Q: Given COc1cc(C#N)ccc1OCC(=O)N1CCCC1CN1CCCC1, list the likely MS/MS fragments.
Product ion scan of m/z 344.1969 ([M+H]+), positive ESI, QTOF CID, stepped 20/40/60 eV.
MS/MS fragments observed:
big peaks, > 30 %: 125.084 [C7H11NO+], 273.124 [C15H17N2O3+], 344.198 [C19H26N3O3+]. mid-size peaks, 5–30 %: 82.066 [C5H8N+], 83.073 [C5H9N+], 84.081 [C5H10N+], 97.089 [C6H11N+]. small peaks, ≤ 5 %: 68.050 [C4H6N+], 96.081 [C6H10N+], 147.032 [C8H5NO2+].
CCS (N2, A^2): 184.1
